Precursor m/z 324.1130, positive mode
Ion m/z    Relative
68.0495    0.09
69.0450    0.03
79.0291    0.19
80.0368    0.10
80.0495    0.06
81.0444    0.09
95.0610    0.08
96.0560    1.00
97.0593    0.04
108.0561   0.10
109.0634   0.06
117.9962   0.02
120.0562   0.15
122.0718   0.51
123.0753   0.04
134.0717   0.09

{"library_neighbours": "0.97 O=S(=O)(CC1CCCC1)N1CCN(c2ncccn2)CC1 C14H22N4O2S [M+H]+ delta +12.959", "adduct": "[M+H]+", "formula": "C13H17N5O3S", "fragments": "134.0717 C7H8N3+, 122.0718 C6H8N3+, 120.0562 C6H6N3+, 108.0561 C5H6N3+, 96.0560 C4H6N3+, 80.0368 C4H4N2+, 79.0291 C4H3N2+, 68.0495 C4H6N+", "rdbe": "8", "smiles": "Cc1noc(C)c1S(=O)(=O)N1CCN(c2ncccn2)CC1", "name": "2-{4-[(3,5-dimethyl-1,2-oxazol-4-yl)sulfonyl]piperazin-1-yl}pyrimidine", "instrument": "Bruker timsTOF Pro 2", "collision_energy": "60 eV", "ccs": "168.7"}
